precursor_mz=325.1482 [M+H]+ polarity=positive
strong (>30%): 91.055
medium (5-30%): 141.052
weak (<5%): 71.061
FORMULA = C15H18F2N4O2
SMILES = CN(C)c1noc(CCC(=O)NC(c2ccccc2)C(F)F)n1
INSTRUMENT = Bruker timsTOF Pro 2
COLLISION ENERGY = 60 eV
CCS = 176.8
